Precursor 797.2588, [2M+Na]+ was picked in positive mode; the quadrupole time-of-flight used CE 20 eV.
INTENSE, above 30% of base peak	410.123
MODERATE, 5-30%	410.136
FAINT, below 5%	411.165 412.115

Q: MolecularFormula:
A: C20H22ClN3O3
